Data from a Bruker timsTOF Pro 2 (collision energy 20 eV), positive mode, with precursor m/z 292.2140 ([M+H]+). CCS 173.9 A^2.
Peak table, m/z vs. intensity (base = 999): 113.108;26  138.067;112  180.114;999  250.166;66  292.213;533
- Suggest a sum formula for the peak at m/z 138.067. C6H8N3O+
- Suggest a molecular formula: C15H25N5O
- Degrees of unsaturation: 6
- Annotated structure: Cc1nn(C(C)C)c(C)c1NC(=O)N(CCC#N)C(C)C
- Best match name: 3-(2-cyanoethyl)-1-[3,5-dimethyl-1-(propan-2-yl)-1H-pyrazol-4-yl]-3-(propan-2-yl)urea
